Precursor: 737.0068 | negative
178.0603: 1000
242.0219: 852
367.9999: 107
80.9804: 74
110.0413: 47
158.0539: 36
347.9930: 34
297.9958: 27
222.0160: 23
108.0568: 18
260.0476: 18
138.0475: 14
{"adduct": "[2M-H]-", "neutral_mass": "369.0065", "formula": "C11H10F3N3O4S2", "fragments": "347.9930 C11H8F2N3O4S2-; 178.0603 C6H7F3N3-; 80.9804 C4HS-", "groups": "carboxylic acid; sulfonamide; thiophene; pyrazole; trifluoromethyl", "smiles": "Cc1cc(NS(=O)(=O)c2cc(C(=O)O)cs2)nn1CC(F)(F)F", "instrument": "Bruker timsTOF Pro 2", "collision_energy": "60 eV", "ccs": "235.6"}
